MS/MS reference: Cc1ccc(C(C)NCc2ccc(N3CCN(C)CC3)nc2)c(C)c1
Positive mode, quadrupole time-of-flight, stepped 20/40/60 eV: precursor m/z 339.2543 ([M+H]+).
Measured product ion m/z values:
78.0342 4 C5H4N+
84.0812 4 C5H10N+
121.0767 14 C7H9N2+
133.0768 11 C8H9N2+
133.1016 5 C10H13+
134.0850 16 C8H10N2+
135.0921 100 C8H11N2+
148.0872 4 C8H10N3+
148.1115 8 C10H14N+
161.1076 10 C10H13N2+
190.1343 8 C11H16N3+
192.1501 25 C11H18N3+
282.1964 9 C18H24N3+
339.2549 94 C21H31N4+
CCS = 182.5
